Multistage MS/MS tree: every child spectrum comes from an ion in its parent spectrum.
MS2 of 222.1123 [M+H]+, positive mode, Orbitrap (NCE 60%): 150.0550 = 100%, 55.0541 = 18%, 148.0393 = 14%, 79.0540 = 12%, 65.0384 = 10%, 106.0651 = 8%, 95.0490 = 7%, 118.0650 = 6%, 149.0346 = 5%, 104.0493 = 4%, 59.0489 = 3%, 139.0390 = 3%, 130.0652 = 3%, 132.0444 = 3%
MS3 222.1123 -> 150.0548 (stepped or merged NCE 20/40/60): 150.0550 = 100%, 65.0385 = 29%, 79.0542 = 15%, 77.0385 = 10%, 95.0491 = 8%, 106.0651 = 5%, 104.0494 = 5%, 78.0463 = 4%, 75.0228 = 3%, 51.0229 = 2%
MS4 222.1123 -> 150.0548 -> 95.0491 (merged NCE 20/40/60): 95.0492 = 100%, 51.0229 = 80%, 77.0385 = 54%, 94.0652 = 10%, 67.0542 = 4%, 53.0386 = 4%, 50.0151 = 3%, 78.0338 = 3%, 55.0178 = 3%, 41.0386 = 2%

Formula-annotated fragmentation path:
C12H16NO3+ -(C4H8O)-> C8H8NO2+ -(C2HNO)-> C6H7O+
From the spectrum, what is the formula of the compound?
C12H15NO3
Identify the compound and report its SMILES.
O=C(O)c1ccc(N2CCC(O)CC2)cc1
